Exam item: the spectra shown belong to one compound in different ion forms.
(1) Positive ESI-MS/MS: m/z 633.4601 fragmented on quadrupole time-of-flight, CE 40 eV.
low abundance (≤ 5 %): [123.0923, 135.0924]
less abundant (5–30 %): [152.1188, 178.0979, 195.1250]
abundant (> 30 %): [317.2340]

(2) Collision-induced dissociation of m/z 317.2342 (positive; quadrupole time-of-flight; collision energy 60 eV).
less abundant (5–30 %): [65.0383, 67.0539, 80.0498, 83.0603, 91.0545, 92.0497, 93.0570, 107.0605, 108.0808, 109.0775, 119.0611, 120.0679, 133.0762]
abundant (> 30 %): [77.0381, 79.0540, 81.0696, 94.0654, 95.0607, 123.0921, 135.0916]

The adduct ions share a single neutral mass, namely 316.2264 from 633.4601 as [2M+H]+, 316.2269 from 317.2342 as [M+H]+.
Question: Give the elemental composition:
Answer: C18H28N4O
Question: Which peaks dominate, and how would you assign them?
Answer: from the [M+H]+ precursor, 135.0916 C8H11N2+, 123.0921 C7H11N2+, 95.0607 C5H7N2+, 81.0696 C6H9+, 79.0540 C6H7+
Question: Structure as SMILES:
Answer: Cn1cc(C2CCN(C(=O)NCC3(C4CCC4)CCC3)C2)cn1
